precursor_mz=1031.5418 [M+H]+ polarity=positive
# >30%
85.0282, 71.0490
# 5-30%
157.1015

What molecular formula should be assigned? C51H82O21. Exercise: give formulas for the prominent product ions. 85.0282 C4H5O2+; 71.0490 C4H7O+. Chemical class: Steroids and steroid derivatives / Steroidal glycosides. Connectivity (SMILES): CC1=C(CCC(C)COC2OC(CO)C(O)C(O)C2O)OC2CC3C4CC=C5CC(OC6OC(CO)C(OC7OC(C)C(O)C(O)C7O)C(O)C6OC6OC(C)C(O)C(O)C6O)CCC5(C)C4CCC3(C)C12. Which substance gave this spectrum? Pseudoprotodioscin. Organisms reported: Smilax china, Dioscorea panthaica and 9 more. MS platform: Orbitrap ID-X. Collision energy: 60% (normalized).
